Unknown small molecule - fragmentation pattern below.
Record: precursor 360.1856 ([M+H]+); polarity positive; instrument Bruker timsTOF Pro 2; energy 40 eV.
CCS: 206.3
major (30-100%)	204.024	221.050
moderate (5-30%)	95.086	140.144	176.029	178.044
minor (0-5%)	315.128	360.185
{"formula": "C18H25N5OS", "smiles": "c1(C)nc(-c2ncccn2)sc1C(=O)NC1CCC(CN(C)C)CC1"}
